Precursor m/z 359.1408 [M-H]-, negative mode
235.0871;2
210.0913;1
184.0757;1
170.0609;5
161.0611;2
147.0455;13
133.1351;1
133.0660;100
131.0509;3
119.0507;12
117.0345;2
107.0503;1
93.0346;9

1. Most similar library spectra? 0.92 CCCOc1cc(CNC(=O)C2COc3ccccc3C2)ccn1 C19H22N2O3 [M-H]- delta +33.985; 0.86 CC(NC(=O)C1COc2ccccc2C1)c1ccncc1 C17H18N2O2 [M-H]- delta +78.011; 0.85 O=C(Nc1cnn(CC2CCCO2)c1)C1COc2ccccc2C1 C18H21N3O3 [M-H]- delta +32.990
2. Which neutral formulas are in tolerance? C22H20N2O3 (+1.9 ppm), C13H27Cl2FN4O2 (-4.0 ppm), C22H20F4 (-5.7 ppm); 88 CHNOPSFCl formulas within 10 ppm
3. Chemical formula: C22H20N2O3
4. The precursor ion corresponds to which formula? C22H19N2O3-
5. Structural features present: amide; benzene ring; pyridine
6. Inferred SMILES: c1ccccc1Oc1cc(CNC(=O)C2COc3ccccc3C2)ccn1
7. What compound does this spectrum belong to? N-[(2-phenoxypyridin-4-yl)methyl]-3,4-dihydro-2H-1-benzopyran-3-carboxamide
8. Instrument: Bruker timsTOF Pro 2
9. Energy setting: 40 eV
10. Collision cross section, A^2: 195.9
